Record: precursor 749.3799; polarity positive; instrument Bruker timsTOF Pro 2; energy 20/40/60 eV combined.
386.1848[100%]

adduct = [2M+Na]+
formula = C22H25N3O2
fragments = 386.1848 C22H25N3NaO2+
